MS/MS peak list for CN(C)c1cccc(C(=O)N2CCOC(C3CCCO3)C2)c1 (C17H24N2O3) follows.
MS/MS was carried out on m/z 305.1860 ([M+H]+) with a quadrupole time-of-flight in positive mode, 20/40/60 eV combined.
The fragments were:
MZ,height
148.077,100
120.082,51
305.186,20
105.058,10
77.039,10
79.054,7
91.055,7
104.050,4
CCS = 171.4
